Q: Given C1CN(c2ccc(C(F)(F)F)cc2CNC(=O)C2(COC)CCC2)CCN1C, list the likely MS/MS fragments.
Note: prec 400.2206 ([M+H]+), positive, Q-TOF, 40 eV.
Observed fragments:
m/z (Th):
70.0659 99.0809 127.0761 166.0473 186.0529 199.0605 214.0842 229.0959 242.1035 245.1271 257.1266
int:
4 25 8 3 11 2 100 2 36 11 68
label:
[C4H8N+] [C6H11O+] [C7H11O2+] - [C9H7F3N+] [C10H8F3N+] [C11H11F3N+] [C11H12F3N2+] [C12H13F3N2+] [C12H16F3N2+] [C13H16F3N2+]
Ion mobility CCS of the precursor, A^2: 189.4
